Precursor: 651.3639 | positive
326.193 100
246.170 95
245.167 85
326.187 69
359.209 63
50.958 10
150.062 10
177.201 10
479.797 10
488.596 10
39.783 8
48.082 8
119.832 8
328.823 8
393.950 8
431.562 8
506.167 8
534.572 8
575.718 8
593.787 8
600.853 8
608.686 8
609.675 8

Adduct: [2M+H]+. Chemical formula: C19H23N3O2. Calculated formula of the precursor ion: C38H47N6O4+. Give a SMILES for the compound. Cc1ncn(CC(=O)N(C)C2CCCc3ccccc32)c(=O)c1C. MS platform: Bruker timsTOF Pro 2. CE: 40 eV. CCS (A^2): 239.5.
